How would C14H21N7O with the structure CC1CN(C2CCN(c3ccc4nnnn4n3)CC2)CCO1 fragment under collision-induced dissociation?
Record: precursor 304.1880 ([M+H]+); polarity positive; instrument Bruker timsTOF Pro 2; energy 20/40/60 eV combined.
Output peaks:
- s (30-100%): 94.066 95.063 121.077 140.108 149.108 154.124 304.190
- m (5-30%): 80.051 109.078 120.082 122.098 126.092 147.093 166.123 175.099
